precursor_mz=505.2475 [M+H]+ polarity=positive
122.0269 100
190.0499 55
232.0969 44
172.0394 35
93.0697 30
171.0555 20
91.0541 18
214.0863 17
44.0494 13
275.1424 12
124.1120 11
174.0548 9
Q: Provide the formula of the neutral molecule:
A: C25H36N4O5S
Q: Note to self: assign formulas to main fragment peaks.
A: 275.1424 C12H23N2O3S+, 214.0863 C13H12NO2+, 172.0394 C10H6NO2+, 171.0555 C10H7N2O+, 122.0269 C3H8NO2S+, 93.0697 C7H9+, 91.0541 C7H7+, 44.0494 C2H6N+
Q: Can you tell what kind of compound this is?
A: Organoheterocyclic compounds / Quinolines and derivatives
Q: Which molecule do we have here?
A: Velusetrag
Q: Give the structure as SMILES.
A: CC(C)n1c(=O)c(C(=O)NC2CC3CCC(C2)N3CC(O)CN(C)S(C)(=O)=O)cc2ccccc21
Q: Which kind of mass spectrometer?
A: Orbitrap ID-X
Q: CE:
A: 60% (normalized)
